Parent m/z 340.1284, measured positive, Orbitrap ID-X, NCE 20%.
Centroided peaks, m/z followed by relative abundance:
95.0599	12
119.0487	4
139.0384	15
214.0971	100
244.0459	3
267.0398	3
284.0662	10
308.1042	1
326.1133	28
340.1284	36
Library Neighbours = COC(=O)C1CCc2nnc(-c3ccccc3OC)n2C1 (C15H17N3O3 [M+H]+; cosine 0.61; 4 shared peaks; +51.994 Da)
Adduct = [M+H]+
Formula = C18H17N3O4
Fragments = 326.1133 C17H16N3O4+; 284.0662 C14H10N3O4+; 214.0971 C12H12N3O+; 139.0384 C7H7O3+
Smiles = O=c1n(Cc2ccc(C(=O)OC)o2)nc(C2CC2)n1-c1ccccc1
